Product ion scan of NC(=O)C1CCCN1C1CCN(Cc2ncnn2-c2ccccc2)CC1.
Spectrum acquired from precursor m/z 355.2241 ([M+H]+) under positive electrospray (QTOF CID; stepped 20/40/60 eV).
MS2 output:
- (70.0658, 3) C4H8N+
- (77.0391, 2) C6H5+
- (81.0582, 2) C5H7N+
- (94.0657, 3) C6H8N+
- (96.0813, 100) C6H10N+
- (98.0971, 9) C6H12N+
- (104.0500, 3) C7H6N+
- (110.0970, 7) C7H12N+
- (122.0970, 9) C8H12N+
- (131.0608, 16)
- (158.0717, 32) C9H8N3+
- (167.1184, 24) C9H15N2O+
- (187.0986, 2) C10H11N4+
- (210.1607, 11) C11H20N3O+
- (241.1454, 55) C14H17N4+
- (355.2251, 91) C19H27N6O+
CCS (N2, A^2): 183.9
